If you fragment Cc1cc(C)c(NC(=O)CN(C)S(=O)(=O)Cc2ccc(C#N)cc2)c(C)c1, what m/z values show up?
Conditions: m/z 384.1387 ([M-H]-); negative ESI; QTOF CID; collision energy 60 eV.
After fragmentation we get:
strong (>30%): 116.0508
medium (5-30%): 102.0359 134.0975
weak (<5%): 144.0818 187.1243 205.1359
CCS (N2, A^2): 192.5
